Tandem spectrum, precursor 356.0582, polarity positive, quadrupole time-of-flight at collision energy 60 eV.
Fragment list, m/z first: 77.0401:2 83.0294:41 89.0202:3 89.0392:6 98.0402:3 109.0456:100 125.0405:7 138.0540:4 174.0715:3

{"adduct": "[M+H]+", "precursor_ion": "C13H14F4NO4S+", "fragments": "109.0456 C4H7F2O+; 89.0202 C4H3F2+", "formula": "C13H13F4NO4S", "rdbe": "6", "smiles": "Cc1cccc(S(=O)(=O)N2CC(C(=O)O)C(C(F)(F)F)C2)c1F", "name": "(3S,4S)-1-(2-fluoro-3-methylbenzenesulfonyl)-4-(trifluoromethyl)pyrrolidine-3-carboxylic acid"}
